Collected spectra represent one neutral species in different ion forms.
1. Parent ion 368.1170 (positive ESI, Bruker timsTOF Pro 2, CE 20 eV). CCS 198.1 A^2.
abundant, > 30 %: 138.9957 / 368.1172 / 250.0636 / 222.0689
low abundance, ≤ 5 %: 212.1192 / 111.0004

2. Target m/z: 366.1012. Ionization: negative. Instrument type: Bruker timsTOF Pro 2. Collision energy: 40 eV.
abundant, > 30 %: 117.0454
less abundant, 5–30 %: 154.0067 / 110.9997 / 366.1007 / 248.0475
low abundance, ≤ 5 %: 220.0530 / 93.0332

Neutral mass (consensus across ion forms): 367.1097 from 368.1170 as [M+H]+; 367.1085 from 366.1012 as [M-H]-
formula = C20H18ClN3O2
fragments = from the [M-H]- precursor, 248.0475 C13H11ClNO2-, 220.0530 C12H11ClNO-, 154.0067 C7H5ClNO-, 117.0454 C7H5N2-, 110.9997 C6H4Cl-
smiles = c1cc(C(=O)N2CCC(C(=O)Nc3ccc(C#N)cc3)CC2)ccc1Cl
